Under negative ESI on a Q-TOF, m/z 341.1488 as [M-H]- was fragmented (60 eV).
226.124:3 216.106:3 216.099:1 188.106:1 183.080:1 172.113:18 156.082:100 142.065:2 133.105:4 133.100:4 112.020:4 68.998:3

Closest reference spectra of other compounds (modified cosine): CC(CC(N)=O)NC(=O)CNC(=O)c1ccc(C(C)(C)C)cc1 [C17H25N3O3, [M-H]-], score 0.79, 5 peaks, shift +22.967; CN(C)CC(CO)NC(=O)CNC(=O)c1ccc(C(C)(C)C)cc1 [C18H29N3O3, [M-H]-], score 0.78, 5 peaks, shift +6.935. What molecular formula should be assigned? C17H21F3N2O2. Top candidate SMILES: CC(C)(C)c1ccc(C(=O)NCC(=O)N2CC(C(F)(F)F)C2)cc1.
